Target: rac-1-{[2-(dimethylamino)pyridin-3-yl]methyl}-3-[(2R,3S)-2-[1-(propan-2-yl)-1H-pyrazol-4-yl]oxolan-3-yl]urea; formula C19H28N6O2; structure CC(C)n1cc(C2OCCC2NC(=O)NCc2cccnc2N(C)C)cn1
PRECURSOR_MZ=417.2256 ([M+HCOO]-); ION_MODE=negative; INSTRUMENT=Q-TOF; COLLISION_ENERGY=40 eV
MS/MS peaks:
- big peaks, 30-100%: 220.1074 [C11H14N3O2-], 176.0828 [C9H10N3O-], 174.0900, 106.0173
- mid-size peaks, 5-30%: 371.2210 [C19H27N6O2-], 311.1678, 178.0661, 176.0890
Collision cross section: 216.3
